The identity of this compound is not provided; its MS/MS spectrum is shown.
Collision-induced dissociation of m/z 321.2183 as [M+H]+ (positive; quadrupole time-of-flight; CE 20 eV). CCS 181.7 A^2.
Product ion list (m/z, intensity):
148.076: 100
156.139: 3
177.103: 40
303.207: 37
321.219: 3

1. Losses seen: H2O (water) to 303.207
2. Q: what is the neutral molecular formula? C18H28N2O3
3. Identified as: N-[2-(4-hydroxyoxan-4-yl)-2-methylpropyl]-4,5,6,7-tetrahydro-1H-indole-2-carboxamide
4. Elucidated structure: CC(C)(CNC(=O)c1cc2c([nH]1)CCCC2)C1(O)CCOCC1
